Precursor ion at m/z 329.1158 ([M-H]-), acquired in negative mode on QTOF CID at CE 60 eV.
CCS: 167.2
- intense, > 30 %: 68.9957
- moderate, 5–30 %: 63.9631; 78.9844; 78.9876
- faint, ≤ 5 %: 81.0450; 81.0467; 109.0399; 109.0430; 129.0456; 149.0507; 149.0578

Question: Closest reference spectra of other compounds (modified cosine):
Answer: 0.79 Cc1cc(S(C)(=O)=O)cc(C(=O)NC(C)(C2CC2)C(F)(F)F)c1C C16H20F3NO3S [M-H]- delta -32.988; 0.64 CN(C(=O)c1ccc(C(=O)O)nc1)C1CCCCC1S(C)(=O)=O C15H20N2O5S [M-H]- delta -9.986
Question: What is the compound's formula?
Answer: C12H21F3N2O3S
Question: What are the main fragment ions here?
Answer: 81.0450 C4H5N2-, 78.9876 CH3O2S-, 68.9957 CF3-, 63.9631 O2S-
Question: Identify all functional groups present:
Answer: amide, sulfone, tertiary amine, trifluoromethyl
Question: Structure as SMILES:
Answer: CN(CC(=O)NCC(F)(F)F)C1CCCCC1S(C)(=O)=O
